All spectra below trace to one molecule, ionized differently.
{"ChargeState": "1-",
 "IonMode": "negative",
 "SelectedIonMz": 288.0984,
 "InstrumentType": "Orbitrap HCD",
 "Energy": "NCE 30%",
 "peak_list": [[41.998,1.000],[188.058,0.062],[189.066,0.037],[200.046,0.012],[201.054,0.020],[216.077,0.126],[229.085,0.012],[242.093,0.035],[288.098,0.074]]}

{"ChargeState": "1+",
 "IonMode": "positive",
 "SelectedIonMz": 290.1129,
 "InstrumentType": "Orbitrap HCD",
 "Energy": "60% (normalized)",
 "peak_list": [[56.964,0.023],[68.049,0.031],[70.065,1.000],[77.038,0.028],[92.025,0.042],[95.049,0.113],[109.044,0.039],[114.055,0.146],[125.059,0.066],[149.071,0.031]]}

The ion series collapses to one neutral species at 289.1057 from 288.0984 as [M-H]-, 289.1056 from 290.1129 as [M+H]+.
- Formula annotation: C14H15N3O4
- Main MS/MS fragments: from the [M+H]+ precursor, 149.071 C8H9N2O+, 114.055 C5H8NO2+, 95.049 C6H7O+, 70.065 C4H8N+, 68.049 C4H6N+
- Predicted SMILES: COc1cccc(-c2noc(N3CCCC3C(=O)O)n2)c1
